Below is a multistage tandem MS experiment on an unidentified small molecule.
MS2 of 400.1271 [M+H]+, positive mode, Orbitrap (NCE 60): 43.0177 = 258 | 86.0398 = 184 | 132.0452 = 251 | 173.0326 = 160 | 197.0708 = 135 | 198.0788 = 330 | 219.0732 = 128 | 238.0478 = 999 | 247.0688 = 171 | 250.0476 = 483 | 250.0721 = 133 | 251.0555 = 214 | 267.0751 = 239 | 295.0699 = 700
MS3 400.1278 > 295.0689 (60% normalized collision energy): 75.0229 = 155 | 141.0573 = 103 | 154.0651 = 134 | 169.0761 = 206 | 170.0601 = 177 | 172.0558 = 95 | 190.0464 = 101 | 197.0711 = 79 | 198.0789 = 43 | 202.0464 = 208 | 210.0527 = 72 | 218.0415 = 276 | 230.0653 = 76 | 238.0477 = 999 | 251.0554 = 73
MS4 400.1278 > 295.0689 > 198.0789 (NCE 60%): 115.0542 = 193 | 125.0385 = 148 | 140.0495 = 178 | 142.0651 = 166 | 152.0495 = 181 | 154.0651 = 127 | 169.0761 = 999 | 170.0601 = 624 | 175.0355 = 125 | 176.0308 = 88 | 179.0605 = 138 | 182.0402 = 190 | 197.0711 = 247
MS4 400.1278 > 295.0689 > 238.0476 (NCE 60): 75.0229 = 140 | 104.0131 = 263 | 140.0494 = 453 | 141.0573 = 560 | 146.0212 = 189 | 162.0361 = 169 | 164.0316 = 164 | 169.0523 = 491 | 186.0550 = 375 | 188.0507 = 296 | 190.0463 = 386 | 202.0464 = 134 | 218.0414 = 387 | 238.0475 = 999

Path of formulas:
C18H18F4N3O3+ -(C4H8FNO)-> C14H10F3N2O2+ -(C2F3O)-> C12H10N2O+
C18H18F4N3O3+ -(C4H8FNO)-> C14H10F3N2O2+ -(C2H3NO)-> C12H7F3NO+
formula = C18H17F4N3O3
smiles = NCc1cc(Oc2cccc(C(=O)N3CC(O)C(F)C3)c2)nc(C(F)(F)F)c1
